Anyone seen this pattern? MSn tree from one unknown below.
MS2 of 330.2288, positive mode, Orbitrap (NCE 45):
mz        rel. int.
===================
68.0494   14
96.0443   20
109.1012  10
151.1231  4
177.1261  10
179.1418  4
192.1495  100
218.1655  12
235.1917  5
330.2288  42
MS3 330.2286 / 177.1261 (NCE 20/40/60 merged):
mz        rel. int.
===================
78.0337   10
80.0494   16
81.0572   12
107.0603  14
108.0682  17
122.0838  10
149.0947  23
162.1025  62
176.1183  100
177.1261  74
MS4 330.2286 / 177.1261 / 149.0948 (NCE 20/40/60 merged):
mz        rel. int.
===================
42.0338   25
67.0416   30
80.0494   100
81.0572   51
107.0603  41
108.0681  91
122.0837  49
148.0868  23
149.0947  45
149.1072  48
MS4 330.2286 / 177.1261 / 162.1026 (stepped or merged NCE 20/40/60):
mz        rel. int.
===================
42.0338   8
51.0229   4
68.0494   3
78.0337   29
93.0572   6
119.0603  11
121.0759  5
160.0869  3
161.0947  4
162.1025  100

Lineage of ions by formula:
C18H28N5O+, minus C8H13N2O gives C10H15N3+, minus C2H4 gives C8H11N3+
C18H28N5O+, minus C8H13N2O gives C10H15N3+, minus CH3 gives C9H12N3+
Question: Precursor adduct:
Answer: [M+H]+
Question: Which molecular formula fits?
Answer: C18H27N5O
Question: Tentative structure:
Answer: Cc1nc(N2CCN(Cc3coc(C)n3)CC2)cc(C(C)(C)C)n1
